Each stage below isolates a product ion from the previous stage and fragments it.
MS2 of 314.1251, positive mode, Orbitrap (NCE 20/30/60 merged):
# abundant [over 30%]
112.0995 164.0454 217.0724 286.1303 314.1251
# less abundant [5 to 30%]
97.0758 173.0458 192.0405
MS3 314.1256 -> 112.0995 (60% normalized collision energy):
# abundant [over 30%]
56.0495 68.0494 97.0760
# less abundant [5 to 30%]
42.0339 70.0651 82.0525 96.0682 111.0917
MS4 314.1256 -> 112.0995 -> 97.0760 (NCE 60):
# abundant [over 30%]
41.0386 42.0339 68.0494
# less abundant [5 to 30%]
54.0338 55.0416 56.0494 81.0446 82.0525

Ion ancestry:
C15H16N5O3+ -(C9H4N3O3)-> C6H12N2+ -(CH3)-> C5H9N2+
Ion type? [M+H]+
Formula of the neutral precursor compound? C15H15N5O3
Give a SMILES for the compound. O=C(c1cc2c(=O)nc[nH]c2cn1)N1CCN(C2CC2)C(=O)C1
